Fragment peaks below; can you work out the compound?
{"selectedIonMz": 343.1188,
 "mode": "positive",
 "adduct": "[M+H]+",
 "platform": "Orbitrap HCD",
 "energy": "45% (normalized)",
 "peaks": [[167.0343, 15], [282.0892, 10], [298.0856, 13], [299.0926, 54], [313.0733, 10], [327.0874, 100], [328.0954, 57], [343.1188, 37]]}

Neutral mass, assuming [M+H]+: 343.1188 - 1.0073 = 342.1115 Da.
Mass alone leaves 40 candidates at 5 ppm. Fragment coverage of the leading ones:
C16H19FO7 +0.1 ppm, 96%
C14H21F3O4S +0.8 ppm, 96%
C12H18N6O4S +1.5 ppm, 100%
C19H18O6 +3.5 ppm, 100%
C17H20F2O3S +4.1 ppm, 96%
Rather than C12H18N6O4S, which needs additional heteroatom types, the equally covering C19H18O6 is selected (+3.5 ppm, RDBE 11).
Key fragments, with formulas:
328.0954 C18H16O6+, loss of a methyl radical (CH3)
327.0874 C18H15O6+, loss of CH4
313.0733 C17H13O6+, loss of C2H6
299.0926 C17H15O5+, loss of C2H4O
298.0856 C17H14O5+, loss of C2H5O
282.0892 C17H14O4+, loss of C2H5O2
Biosynthetic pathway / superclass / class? Shikimates and Phenylpropanoids > Flavonoids > Flavones
The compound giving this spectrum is 5,7,3',4'-Tetramethoxyflavone, C19H18O6, SMILES COc1cc(OC)c2c(=O)cc(-c3ccc(OC)c(OC)c3)oc2c1.
